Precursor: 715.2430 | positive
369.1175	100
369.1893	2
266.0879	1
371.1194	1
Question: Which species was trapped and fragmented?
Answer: [2M+Na]+
Question: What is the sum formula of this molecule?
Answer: C16H18N4O5
Question: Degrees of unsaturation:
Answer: 10
Question: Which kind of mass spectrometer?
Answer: Bruker timsTOF Pro 2
Question: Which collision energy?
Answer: 40 eV
Question: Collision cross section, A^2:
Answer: 264.2
